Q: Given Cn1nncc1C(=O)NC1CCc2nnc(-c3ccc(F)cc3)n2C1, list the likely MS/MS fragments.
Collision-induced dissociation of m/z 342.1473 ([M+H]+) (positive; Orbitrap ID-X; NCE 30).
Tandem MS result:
strong (>30%): 145.101 194.079 216.094 [C12H11FN3+] 217.101 259.099 [C13H12FN4O+]
medium (5-30%): 56.049 [C3H6N+] 82.029 [C4H4NO+] 97.076 123.092 166.084 190.078 [C10H9FN3+] 198.076 233.120 [C12H14FN4+] 234.104 245.120 283.099 286.147 314.141 342.147 [C16H17FN7O+]
